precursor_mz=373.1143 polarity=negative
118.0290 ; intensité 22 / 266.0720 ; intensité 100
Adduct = [M-H]-
Candidate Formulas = C12H19ClN8O4 (-0.5 ppm), C18H19FN4O2S (+0.8 ppm), C17H18N4O6 (-2.8 ppm), C13H26O10S (-8.3 ppm), C22H21ClF2O (-8.9 ppm); 118 CHNOPSFCl formulas within 10 ppm
Formula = C18H19FN4O2S
Smiles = CC(Nc1ncnc2c(F)cccc12)c1ccc(S(=O)(=O)N(C)C)cc1
Instrument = Bruker timsTOF Pro 2
Collision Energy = 60 eV
Ccs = 197.9
